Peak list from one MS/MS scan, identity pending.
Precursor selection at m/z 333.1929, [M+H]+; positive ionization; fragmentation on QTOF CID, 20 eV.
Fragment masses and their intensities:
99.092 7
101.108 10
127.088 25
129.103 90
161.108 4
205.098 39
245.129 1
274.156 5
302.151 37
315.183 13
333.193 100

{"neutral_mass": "332.1848", "precursor_ion": "C17H25N4O3+", "fragments": "302.151 C16H20N3O3+, 205.098 C11H13N2O2+, 129.103 C6H13N2O+", "formula": "C17H24N4O3", "rdbe": "8", "groups": "amide, lactam, urea, benzene ring, piperazine", "smiles": "CNC(=O)c1cccc(CCNC(=O)N2CC(=O)N(C)C(C)C2)c1"}
